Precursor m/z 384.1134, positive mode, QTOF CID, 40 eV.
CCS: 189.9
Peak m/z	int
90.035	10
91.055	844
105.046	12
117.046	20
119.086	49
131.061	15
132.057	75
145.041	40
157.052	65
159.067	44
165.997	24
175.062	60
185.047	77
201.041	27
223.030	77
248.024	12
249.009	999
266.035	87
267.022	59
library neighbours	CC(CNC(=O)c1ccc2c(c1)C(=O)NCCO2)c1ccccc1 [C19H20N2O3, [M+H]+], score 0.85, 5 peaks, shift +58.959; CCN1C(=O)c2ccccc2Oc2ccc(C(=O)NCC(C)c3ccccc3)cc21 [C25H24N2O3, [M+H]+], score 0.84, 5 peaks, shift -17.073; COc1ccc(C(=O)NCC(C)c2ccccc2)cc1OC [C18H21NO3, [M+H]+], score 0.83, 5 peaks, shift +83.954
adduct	[M+H]+
neutral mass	383.1052
candidate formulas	C18H17N5O3S (+2.4 ppm), C19H18N3O4P (+6.9 ppm), C11H18FN5O9 (-7.1 ppm), C18H14FN5O4 (+8.2 ppm), C11H22N5O6PS (+8.6 ppm); 139 CHNOPSFCl formulas within 10 ppm
formula	C18H17N5O3S
smiles	CC(CNC(=O)c1nc2n(n1)-c1ccccc1S(=O)(=O)N2)c1ccccc1
